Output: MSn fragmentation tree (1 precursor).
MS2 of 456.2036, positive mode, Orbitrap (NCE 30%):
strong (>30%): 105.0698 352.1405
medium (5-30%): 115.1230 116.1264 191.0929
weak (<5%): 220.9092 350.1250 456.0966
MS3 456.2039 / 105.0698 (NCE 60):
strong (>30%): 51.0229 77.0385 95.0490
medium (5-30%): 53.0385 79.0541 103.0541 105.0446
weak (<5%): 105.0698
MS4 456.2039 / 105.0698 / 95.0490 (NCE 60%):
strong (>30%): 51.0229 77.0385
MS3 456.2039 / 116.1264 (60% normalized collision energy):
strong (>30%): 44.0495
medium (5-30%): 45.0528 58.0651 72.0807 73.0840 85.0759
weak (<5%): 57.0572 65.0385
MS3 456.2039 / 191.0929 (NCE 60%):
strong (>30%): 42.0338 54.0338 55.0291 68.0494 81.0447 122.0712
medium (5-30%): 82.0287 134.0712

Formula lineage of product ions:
C26H26N5O3+, minus C18H17N5O3 gives C8H9+
1. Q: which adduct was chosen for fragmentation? [M+H]+
2. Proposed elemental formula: C26H25N5O3
3. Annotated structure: Cc1c(C)n2c3c(=O)n(CC(=O)c4ccccc4)c(=O)n(C)c3nc2n1C(C)c1ccccc1
